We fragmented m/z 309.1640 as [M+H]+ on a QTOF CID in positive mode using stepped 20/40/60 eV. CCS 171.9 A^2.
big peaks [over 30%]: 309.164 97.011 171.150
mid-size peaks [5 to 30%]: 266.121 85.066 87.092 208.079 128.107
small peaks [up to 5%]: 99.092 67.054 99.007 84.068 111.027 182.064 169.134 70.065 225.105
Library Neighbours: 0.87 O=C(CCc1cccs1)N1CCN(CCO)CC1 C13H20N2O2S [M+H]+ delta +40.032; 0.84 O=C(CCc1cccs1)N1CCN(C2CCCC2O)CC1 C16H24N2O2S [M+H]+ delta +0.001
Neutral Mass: 308.1558
Formula: C16H24N2O2S
Fragments: 266.121 C14H20NO2S+; 208.079 C11H14NOS+; 171.150 C9H19N2O+; 128.107 C7H14NO+; 99.092 C5H11N2+; 97.011 C5H5S+; 87.092 C4H11N2+; 85.066 C5H9O+
Smiles: C(=O)(CCc1cccs1)N1CCN(CC2CCCO2)CC1
